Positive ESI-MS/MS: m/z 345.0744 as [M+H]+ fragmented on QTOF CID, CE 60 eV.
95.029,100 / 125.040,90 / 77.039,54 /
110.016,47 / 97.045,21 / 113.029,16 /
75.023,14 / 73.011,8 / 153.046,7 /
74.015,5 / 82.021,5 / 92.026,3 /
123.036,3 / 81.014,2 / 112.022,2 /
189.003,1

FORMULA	C14H17FN2O3S2
SMILES	COc1cc(S(=O)(=O)N(C)CCc2ncc(C)s2)ccc1F
NAME	4-fluoro-3-methoxy-N-methyl-N-[2-(5-methyl-1,3-thiazol-2-yl)ethyl]benzene-1-sulfonamide
